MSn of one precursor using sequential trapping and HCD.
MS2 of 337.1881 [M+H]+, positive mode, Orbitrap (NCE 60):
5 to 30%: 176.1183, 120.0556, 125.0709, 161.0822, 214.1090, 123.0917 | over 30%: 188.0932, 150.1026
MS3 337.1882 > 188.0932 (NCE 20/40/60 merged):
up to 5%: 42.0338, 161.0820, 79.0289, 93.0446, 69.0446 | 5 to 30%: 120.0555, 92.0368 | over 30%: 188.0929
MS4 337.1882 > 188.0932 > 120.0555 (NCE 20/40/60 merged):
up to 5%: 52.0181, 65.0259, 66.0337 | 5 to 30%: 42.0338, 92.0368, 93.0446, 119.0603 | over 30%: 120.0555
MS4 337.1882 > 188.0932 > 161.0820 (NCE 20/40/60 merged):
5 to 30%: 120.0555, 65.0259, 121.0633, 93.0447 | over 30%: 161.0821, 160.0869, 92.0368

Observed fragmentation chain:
C17H21N8+ -(C8H11N3)-> C9H10N5+ -(C3H4N2)-> C6H6N3+
C17H21N8+ -(C8H11N3)-> C9H10N5+ -(CHN)-> C8H9N4+
Proposed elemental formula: C17H20N8. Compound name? 3-[4-(4,6-dimethylpyrimidin-2-yl)piperazin-1-yl]-6-(1H-pyrazol-1-yl)pyridazine. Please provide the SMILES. n1nc(-n2cccn2)ccc1N1CCN(c2nc(C)cc(C)n2)CC1.
